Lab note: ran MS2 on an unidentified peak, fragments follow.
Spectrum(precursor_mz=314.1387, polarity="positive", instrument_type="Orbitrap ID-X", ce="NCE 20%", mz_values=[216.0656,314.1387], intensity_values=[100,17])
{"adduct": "[M+H]+", "formula": "C18H19NO4", "name": "2-(1-oxa-4-azaspiro[4.5]dec-4-ylcarbonyl)-4H-chromen-4-one", "smiles": "c1ccc2c(=O)cc(C(=O)N3CCOC34CCCCC4)oc2c1"}
